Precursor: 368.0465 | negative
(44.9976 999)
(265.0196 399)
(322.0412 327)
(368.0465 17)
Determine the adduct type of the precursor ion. [M+HCOO]-. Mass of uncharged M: 323.0495. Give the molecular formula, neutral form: C14H14ClN3O2S. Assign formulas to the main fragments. 322.0412 C14H13ClN3O2S-, 265.0196 C12H10ClN2OS-. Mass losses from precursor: CH2O2 (formic acid from the adduct) to 322.0412. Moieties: amide, benzene ring, thiazole, aryl chloride. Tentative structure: CNC(=O)c1nc(C(=O)NCCc2ccc(Cl)cc2)cs1. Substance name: N4-[2-(4-CHLOROPHENYL)ETHYL]-N2-METHYL-1,3-THIAZOLE-2,4-DICARBOXAMIDE. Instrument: Orbitrap ID-X. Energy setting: 15% (normalized).
